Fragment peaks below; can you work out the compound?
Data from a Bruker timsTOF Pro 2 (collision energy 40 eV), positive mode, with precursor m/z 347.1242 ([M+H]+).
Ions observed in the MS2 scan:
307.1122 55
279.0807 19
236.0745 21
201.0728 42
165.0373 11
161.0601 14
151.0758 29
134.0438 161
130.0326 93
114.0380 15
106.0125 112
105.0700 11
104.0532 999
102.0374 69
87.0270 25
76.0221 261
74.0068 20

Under [M+H]+, neutral M equals 347.1242 - 1.0073 = 346.1169 Da.
Entry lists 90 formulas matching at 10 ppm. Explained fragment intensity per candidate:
C8H20F2N8OS2 -0.1 ppm, 99%
C15H20F2N2O3S +1.9 ppm, 100%
C10H21ClF2N6OS +4.4 ppm, 98%
The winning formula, C15H20F2N2O3S, shows a +1.9 ppm deviation and RDBE 6.
Fragments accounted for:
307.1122 C15H19N2O3S+, loss of F2H2
130.0326 C5H8NOS+, loss of C10H13F2NO2
104.0532 C4H10NS+, loss of C11H11F2NO3
102.0374 C4H8NS+, loss of C11H13F2NO3
76.0221 C2H6NS+, loss of C13H15F2NO3
Record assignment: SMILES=S1CCN(C(=O)NCCc2ccc(OC)c(OC(F)F)c2)CC1; formula=C15H20F2N2O3S
